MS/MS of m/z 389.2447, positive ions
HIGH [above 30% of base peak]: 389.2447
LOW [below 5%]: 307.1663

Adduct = [M+H]+
Candidate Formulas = C23H28N6 (-0.3 ppm), C12H33FN8O3S (-1.6 ppm), C13H34FN6O4P (+2.8 ppm), C20H34F2N2OS (+3.7 ppm); 21 CHNOPSFCl formulas within 5 ppm
Formula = C23H28N6
Rdbe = 13
Smiles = c1cc2c(N3CCNCC3)nc(-c3ccnc(NC4CCCCC4)c3)cc2cn1
Instrument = Orbitrap ID-X
Collision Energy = NCE 20
